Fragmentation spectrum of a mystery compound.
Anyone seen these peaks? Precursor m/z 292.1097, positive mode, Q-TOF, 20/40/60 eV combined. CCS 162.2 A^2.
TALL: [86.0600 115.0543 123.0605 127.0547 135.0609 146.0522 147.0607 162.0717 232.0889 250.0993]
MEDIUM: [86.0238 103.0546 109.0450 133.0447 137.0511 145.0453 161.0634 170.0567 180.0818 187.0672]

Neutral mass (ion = [M+H]+): 292.1097 - 1.0073 = 291.1024 Da.
10 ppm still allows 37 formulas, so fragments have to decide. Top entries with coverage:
C14H14FN3O3 +1.7 ppm, 100%
C8H15FN7O2P +5.3 ppm, 100%
C12H11F2N7 -6.8 ppm, 89%
Tie-break: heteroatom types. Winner C14H14FN3O3 (+1.7 ppm, RDBE 9); runner-up C8H15FN7O2P needs more element kinds.
Observed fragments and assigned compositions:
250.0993 C12H13FN3O2+, loss of C2H2O
232.0889 C12H11FN3O+, loss of C2H4O2
162.0717 C10H9FN+, loss of C4H6N2O3
147.0607 C10H8F+, loss of C4H7N3O3
146.0522 C10H7F+, loss of C4H8N3O3
135.0609 C9H8F+, loss of C5H7N3O3
127.0547 C10H7+, loss of C4H8FN3O3
123.0605 C8H8F+, loss of C6H7N3O3
115.0543 C9H7+, loss of C5H8FN3O3
These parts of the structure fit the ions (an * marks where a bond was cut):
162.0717 *C1CC(c2ccc(F)cc2)N(*)C1
123.0605 *CC(*)c1ccc(F)cc1
The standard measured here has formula C14H14FN3O3 and structure Cc1nc(C(=O)N2CC(O)CC2c2ccc(F)cc2)no1.
